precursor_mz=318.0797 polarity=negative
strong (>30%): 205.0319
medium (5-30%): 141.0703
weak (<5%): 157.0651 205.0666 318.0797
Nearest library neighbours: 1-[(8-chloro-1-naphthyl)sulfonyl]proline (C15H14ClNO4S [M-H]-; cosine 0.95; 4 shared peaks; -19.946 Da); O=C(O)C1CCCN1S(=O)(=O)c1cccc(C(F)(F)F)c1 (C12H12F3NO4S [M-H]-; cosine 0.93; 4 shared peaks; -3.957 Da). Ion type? [M-H]-. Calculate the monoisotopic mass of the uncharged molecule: 319.0878. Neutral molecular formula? C16H17NO4S. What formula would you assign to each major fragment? 205.0319 C11H9O2S-, 141.0703 C11H9-. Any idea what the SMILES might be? Cc1ccc(S(=O)(=O)N2CCCC2C(=O)O)c2ccccc12. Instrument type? Orbitrap ID-X. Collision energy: NCE 30.
